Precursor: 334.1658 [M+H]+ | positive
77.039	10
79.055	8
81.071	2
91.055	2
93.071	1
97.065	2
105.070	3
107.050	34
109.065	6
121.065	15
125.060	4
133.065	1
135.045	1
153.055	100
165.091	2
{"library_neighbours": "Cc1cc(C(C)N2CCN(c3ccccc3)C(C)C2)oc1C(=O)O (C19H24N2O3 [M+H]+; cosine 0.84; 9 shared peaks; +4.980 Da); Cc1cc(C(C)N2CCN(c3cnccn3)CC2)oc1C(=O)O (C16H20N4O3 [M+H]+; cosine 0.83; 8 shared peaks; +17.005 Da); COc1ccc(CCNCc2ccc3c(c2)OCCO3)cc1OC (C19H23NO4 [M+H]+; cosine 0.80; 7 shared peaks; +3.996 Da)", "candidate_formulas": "C10H25ClFN5O4 (+1.8 ppm), C18H23NO5 (+2.7 ppm), C13H24ClN5O3 (+5.3 ppm), C19H24FNOS (+6.8 ppm), C13H21F2N5O3 (-8.2 ppm); 33 CHNOPSFCl formulas within 10 ppm", "formula": "C18H23NO5", "groups": "carboxylic acid; methoxy; tertiary amine; pyrrolidine; furan", "smiles": "COCc1ccc(C2CCCN2C(C)c2cc(C)c(C(=O)O)o2)o1", "name": "5-(1-{2-[5-(methoxymethyl)furan-2-yl]pyrrolidin-1-yl}ethyl)-3-methylfuran-2-carboxylic acid", "instrument": "Bruker timsTOF Pro 2", "collision_energy": "40 eV", "ccs": "180.8"}
